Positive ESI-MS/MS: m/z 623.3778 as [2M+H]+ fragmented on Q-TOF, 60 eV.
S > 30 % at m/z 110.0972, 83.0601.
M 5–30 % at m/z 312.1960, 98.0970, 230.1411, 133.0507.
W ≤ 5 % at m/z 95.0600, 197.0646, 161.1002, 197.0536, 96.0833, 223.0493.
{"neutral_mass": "311.1858", "formula": "C16H21N7", "rdbe": "10", "name": "3-({[(2R,3S)-1-methyl-2-(1-methyl-1H-imidazol-5-yl)piperidin-3-yl]methyl}amino)pyrazine-2-carbonitrile", "smiles": "CN1CCCC(CNc2nccnc2C#N)C1c1cncn1C"}
